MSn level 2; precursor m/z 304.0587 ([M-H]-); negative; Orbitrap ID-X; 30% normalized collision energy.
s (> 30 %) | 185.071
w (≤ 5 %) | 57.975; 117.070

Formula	C14H15N3OS2
Groups	amide, thioether, benzene ring
Smiles	CCSc1nnc(NC(=O)C2CC2c2ccccc2)s1
